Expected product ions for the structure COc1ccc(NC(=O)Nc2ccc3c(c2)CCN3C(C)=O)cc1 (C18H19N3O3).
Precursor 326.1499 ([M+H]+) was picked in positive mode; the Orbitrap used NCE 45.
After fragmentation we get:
big peaks (above 30% of base peak): [124.076 [C7H10NO+] 203.082 [C11H11N2O2+] 177.102 [C10H13N2O+] 135.092 [C8H11N2+] 161.071 [C9H9N2O+]]
mid-size peaks (5-30%): [134.084 [C8H10N2+] 133.076 [C8H9N2+] 109.052 [C6H7NO+]]
